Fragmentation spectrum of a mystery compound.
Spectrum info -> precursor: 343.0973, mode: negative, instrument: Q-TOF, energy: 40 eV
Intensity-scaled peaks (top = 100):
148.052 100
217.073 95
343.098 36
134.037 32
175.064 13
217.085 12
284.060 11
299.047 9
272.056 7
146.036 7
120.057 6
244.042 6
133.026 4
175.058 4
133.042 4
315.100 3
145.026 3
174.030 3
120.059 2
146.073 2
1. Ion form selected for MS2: [M-H]-
2. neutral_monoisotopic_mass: 344.1040
3. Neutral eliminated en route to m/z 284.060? C2H5NO
4. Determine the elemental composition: C17H17ClN4O2
5. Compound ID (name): 3-chloro-2-methyl-N-[6-(3-oxopiperazin-1-yl)pyridin-3-yl]benzamide
6. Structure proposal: Cc1c(Cl)cccc1C(=O)Nc1ccc(N2CCNC(=O)C2)nc1
